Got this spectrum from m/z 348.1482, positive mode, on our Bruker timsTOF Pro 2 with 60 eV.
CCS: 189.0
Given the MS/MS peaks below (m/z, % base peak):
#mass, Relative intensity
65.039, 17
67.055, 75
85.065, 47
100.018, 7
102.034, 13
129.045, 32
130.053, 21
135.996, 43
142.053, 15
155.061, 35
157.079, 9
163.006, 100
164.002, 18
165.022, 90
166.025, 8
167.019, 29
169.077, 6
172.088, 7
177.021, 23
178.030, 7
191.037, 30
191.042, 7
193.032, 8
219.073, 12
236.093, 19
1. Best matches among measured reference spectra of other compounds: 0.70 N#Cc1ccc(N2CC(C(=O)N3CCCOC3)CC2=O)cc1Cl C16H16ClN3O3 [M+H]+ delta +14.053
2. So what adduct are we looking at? [M+H]+
3. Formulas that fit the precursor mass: C13H25ClF3N3S (-0.2 ppm), C18H22ClN3O2 (+2.5 ppm), C11H18F5N5O2 (+8.2 ppm), C15H22FNO7 (+8.3 ppm), C23H22ClN (-9.1 ppm); 65 CHNOPSFCl formulas within 10 ppm
4. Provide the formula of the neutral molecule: C18H22ClN3O2
5. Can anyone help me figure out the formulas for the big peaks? 165.022 C8H6ClN2+, 163.006 C8H4ClN2+, 67.055 C5H7+
6. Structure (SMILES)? N#Cc1ccc(N2CCC(NC(=O)C3CCOCC3)CC2)cc1Cl
